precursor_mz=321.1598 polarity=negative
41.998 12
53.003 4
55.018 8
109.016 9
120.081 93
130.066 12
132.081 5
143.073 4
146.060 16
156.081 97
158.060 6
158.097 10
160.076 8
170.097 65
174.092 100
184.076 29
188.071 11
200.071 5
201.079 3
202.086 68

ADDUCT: [M-H]-
FORMULA: C20H22N2O2
SMILES: Cc1cccc(C)c1NC(=O)C1CC(=O)N(Cc2ccccc2)C1
INSTRUMENT: Orbitrap ID-X
COLLISION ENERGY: 60% (normalized)
